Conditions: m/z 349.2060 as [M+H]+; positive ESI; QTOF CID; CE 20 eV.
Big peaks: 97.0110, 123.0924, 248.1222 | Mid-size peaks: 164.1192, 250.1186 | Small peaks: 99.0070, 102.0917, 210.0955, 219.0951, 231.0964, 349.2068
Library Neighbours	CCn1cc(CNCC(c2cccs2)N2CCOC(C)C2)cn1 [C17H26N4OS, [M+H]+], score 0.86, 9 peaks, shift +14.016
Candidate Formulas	C18H34ClO2P (+0.7 ppm), C18H28N4OS (+1.0 ppm), C16H30FN2O3P (+2.6 ppm), C19H29N2O2P (+5.9 ppm); 31 CHNOPSFCl formulas within 10 ppm
Formula	C18H28N4OS
Precursor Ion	C18H29N4OS+
Smiles	CCCn1cc(CNCC(c2cccs2)N2CCOC(C)C2)cn1
Name	[2-(2-methylmorpholin-4-yl)-2-(thiophen-2-yl)ethyl][(1-propyl-1H-pyrazol-4-yl)methyl]amine
